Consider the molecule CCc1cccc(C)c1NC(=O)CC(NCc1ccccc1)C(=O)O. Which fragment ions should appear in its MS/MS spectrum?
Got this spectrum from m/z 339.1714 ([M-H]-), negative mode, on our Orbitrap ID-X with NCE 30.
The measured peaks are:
mz,intensity
132.081,19
134.097,60
162.055,14
188.107,100
216.102,20
232.097,90
279.149,52
339.170,28
